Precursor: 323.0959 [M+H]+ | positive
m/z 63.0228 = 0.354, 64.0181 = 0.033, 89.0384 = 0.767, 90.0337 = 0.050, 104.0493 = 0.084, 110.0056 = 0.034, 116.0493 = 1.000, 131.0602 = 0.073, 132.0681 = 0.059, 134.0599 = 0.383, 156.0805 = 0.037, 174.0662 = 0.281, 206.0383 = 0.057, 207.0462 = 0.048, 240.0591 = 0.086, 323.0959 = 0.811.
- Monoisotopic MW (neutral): 322.0888
- Neutral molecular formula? C17H14N4OS
- Fragment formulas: 240.0591 C13H10N3S+, 207.0462 C9H9N3OS+, 206.0383 C9H8N3OS+, 116.0493 C8H6N+, 104.0493 C7H6N+, 89.0384 C7H5+
- Which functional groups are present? nitrile; benzene ring; thiophene
- Predicted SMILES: N#Cc1ccccc1Cn1nc(-c2cccs2)n(C2CC2)c1=O
- Instrument: Orbitrap ID-X, MSn scans merged into one pseudo-MS2
- CE: NCE 20/40/45/60 merged
